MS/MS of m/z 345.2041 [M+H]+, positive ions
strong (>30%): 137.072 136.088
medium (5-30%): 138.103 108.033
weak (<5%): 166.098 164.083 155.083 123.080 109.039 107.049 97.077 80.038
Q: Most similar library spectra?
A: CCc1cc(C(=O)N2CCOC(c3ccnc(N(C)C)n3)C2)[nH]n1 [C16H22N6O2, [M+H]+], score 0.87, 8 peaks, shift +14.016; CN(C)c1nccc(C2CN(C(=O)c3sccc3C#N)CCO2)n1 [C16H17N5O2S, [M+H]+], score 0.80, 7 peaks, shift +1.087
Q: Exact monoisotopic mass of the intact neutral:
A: 344.1961
Q: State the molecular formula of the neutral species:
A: C17H24N6O2
Q: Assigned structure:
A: CCCc1cc(C(=O)N2CCOC(c3ccnc(N(C)C)n3)C2)[nH]n1
Q: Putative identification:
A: N,N-dimethyl-4-[4-(3-propyl-1H-pyrazole-5-carbonyl)morpholin-2-yl]pyrimidin-2-amine
Q: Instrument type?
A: Bruker timsTOF Pro 2
Q: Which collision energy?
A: 60 eV
Q: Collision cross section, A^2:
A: 182.3
